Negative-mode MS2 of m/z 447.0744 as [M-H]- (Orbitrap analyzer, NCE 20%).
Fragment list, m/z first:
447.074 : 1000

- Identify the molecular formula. C20H15F3N4O3S
